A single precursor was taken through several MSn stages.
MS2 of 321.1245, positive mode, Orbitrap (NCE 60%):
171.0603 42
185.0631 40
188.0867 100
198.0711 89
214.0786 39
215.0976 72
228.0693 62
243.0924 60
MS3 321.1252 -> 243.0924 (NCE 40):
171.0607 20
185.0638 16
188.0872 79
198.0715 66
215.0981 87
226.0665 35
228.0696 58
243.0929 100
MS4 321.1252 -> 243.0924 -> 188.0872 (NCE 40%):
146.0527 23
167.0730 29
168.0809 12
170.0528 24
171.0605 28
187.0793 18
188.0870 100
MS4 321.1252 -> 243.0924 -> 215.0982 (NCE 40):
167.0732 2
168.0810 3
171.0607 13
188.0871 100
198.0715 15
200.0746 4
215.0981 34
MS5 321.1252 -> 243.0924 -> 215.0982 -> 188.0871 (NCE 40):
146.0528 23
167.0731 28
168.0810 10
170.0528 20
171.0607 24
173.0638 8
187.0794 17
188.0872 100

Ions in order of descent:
C16H18FN2O4+ -(C2H6O3)-> C14H12FN2O+ -(C2HNO)-> C12H11FN+
C16H18FN2O4+ -(C2H6O3)-> C14H12FN2O+ -(CO)-> C13H12FN2+ -(CHN)-> C12H11FN+
Adduct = [M+H]+
Formula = C16H17FN2O4
Class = Benzene and substituted derivatives / Halobenzenes
Smiles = c1cc(F)cc(C2c3c([nH][nH]c3=O)CC(C)(O)C2C(=O)OC)c1
